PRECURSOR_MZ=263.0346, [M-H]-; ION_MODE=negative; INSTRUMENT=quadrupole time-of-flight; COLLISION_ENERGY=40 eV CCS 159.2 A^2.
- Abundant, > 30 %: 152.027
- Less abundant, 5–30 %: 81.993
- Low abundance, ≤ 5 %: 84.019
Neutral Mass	264.0414
Formula	C11H9ClN4O2
Groups	amide; benzene ring; aryl chloride
Smiles	O=C(c1nc(=O)[nH][nH]1)N1CCc2c(Cl)cccc21
